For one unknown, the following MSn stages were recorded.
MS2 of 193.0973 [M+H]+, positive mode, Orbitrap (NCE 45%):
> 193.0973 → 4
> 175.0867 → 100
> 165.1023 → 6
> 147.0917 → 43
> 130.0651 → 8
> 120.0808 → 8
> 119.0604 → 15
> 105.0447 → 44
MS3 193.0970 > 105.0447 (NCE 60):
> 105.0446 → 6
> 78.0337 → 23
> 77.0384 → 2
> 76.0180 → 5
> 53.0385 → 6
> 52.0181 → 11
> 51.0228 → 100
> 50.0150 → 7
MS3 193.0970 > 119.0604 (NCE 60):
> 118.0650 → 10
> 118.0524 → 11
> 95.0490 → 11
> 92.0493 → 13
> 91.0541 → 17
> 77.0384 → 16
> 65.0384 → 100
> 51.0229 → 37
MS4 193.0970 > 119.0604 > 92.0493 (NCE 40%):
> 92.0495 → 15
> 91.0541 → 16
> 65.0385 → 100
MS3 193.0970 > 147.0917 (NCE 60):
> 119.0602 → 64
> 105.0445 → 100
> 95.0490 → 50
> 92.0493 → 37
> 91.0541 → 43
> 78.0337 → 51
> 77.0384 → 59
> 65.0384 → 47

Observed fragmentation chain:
C10H13N2O2+ -(C4H8O2)-> C6H5N2+
C10H13N2O2+ -(C3H6O2)-> C7H7N2+ -(CHN)-> C6H6N+
C10H13N2O2+ -(CH2O2)-> C9H11N2+
Based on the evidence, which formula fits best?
C10H12N2O2
Candidate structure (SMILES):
Nc1nc2c(cc1C(=O)O)CCCC2
